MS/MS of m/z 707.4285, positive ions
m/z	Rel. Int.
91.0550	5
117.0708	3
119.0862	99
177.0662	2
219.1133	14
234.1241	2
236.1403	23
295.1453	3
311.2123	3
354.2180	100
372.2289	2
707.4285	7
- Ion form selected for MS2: [2M+H]+
- Which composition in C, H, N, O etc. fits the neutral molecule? C21H27N3O2
- For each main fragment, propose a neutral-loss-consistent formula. 354.2180 C21H28N3O2+; 236.1403 C12H18N3O2+; 119.0862 C9H11+
- Putative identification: 3-[({[(4-ethylphenyl)methyl]carbamoyl}amino)methyl]-N-propylbenzamide
- Top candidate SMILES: CCCNC(=O)c1cccc(CNC(=O)NCc2ccc(CC)cc2)c1
- MS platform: Bruker timsTOF Pro 2
- Energy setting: stepped 20/40/60 eV
- Collision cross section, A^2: 265.2
